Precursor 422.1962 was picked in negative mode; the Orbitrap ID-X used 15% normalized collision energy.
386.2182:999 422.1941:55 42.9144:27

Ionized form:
[M+Cl]-
Formula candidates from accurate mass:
C20H29N5O3 (-0.6 ppm), C11H31FN9O3P (-0.9 ppm), C14H35Cl2N7O (-3.1 ppm), C17H35F2NO4S (+3.4 ppm); 23 CHNOPSFCl formulas within 5 ppm
Molecular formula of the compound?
C20H29N5O3
Top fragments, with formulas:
386.2182 C20H28N5O3-
Neutral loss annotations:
ClH (hydrogen chloride) to 386.2182
Which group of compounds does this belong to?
Piperazines
What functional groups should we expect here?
methoxy; tertiary amine; aniline nitrogen; benzene ring; piperazine; pyrimidine
What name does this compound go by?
urapidil
Resolved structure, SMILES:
COc1ccccc1N1CCN(CCCNc2cc(=O)n(C)c(=O)n2C)CC1
